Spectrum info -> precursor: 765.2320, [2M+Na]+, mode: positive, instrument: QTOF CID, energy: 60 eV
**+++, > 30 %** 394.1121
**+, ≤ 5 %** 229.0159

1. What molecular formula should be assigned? C18H18FN5OS
